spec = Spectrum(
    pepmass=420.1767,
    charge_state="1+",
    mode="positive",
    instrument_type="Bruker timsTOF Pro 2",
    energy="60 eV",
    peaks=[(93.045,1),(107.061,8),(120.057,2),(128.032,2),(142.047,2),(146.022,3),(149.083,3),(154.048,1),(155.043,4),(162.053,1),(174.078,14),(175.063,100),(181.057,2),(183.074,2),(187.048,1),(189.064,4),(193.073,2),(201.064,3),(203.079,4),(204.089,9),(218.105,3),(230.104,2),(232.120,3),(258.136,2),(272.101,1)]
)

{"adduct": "[M+H]+", "formula": "C19H20F3N7O", "smiles": "Cc1cc(C)n2nc(C(=O)N3CCCN(c4ccc(C(F)(F)F)cn4)CC3)nc2n1"}
